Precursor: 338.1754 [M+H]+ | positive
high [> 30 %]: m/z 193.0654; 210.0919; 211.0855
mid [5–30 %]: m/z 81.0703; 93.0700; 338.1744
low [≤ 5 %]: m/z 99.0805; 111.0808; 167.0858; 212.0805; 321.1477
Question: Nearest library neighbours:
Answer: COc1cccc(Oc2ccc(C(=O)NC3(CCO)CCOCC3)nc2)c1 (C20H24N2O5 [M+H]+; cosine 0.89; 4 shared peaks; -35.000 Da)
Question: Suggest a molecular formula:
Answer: C21H23NO3
Question: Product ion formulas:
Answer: 210.0919 C14H12NO+; 193.0654 C14H9O+; 111.0808 C7H11O+; 93.0700 C7H9+; 81.0703 C6H9+
Question: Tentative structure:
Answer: O=C(NC1(CCO)CCOCC1)c1ccc2c(c1)Cc1ccccc1-2
Question: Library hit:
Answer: N-[4-(2-hydroxyethyl)oxan-4-yl]-9H-fluorene-2-carboxamide
Question: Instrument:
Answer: Bruker timsTOF Pro 2
Question: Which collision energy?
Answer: 20 eV
Question: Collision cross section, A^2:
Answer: 183.9
